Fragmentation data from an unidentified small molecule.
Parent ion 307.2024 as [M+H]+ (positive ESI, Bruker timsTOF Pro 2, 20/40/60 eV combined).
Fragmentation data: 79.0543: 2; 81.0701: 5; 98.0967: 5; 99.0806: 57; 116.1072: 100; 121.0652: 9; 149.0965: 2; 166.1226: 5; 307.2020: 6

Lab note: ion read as [M+H]+, so M = 307.2024 - 1.0073 = 306.1951 Da.
10 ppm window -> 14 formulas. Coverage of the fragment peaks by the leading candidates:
C10H26N8OS +0.3 ppm, 94%
C17H26N2O3 +2.6 ppm, 100%
C11H27N6O2P +5.9 ppm, 94%
best_formula=C17H26N2O3 ppm_error=+2.6 rdbe=6
Breaking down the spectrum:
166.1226 C10H16NO+, loss of C7H11NO2
121.0652 C8H9O+, loss of C9H18N2O2; methoxybenzyl
116.1072 C6H14NO+, loss of C11H13NO2
99.0806 C6H11O+, loss of C11H16N2O2
98.0967 C6H12N+, loss of C11H15NO3
81.0701 C6H9+, loss of C11H18N2O3
Portions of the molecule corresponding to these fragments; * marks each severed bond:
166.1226 *NCCCc1ccc(OC)cc1
121.0652 *Cc1ccc(OC)cc1
116.1072 *NC(C)C1CCCO1
99.0806 *C(C)C1CCCO1
Verdict: C1CCOC1C(C)NC(=O)NCCCc1ccc(OC)cc1 (formula C17H26N2O3).
